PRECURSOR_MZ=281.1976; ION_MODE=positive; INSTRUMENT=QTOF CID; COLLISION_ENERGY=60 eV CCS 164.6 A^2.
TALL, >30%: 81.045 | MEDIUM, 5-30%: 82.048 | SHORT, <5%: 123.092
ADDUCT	[M+H]+
FORMULA	C14H24N4O2
FRAGMENTS	81.045 C4H5N2+
GROUPS	amide; methoxy; tertiary amine; pyrrolidine; pyrazole
SMILES	COCC1(C(N)=O)CCCN1Cc1ccn(C(C)C)n1
